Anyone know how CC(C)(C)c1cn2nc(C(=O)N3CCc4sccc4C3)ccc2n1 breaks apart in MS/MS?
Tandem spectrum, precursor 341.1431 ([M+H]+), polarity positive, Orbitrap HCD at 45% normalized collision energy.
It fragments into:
341.1425	378
231.1239	240
176.1181	165
166.0320	999
151.0085	41
148.0213	93
138.0370	59
123.0261	289
